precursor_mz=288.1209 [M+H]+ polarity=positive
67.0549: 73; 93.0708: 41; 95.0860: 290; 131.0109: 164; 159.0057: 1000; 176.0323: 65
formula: C14H16F3NO2
precursor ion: C14H17F3NO2+
rdbe: 6
smiles: O=C(NCC(O)C1CCCC1)c1cc(F)c(F)c(F)c1
instrument: Bruker timsTOF Pro 2
collision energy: 40 eV
ccs: 164.0
